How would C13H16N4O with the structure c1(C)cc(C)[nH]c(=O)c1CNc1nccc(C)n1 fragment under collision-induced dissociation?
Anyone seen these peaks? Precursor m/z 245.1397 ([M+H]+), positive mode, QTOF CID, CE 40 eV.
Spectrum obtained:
strong (>30%): 136.0762 [C8H10NO+] 108.0814 [C7H10N+]
medium (5-30%): 93.0580 [C6H7N+]
weak (<5%): 110.0719 [C5H8N3+] 107.0733 [C7H9N+] 92.0501 [C6H6N+] 91.0550 80.0502 [C5H6N+]
CCS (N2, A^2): 153.9
